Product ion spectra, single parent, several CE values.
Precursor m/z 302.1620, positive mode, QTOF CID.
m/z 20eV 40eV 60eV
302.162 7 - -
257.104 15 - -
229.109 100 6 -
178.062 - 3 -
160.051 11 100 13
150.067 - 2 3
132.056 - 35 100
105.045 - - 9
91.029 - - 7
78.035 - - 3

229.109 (C12H13N4O+) rules the low-energy spectrum, and 132.056 (C7H6N3+) rules the high-energy one.
Adduct	[M+H]+
Formula	C15H19N5O2
Smiles	CN(C)C(=O)C1CCCN1C(=O)c1ccnc2c1ncn2C
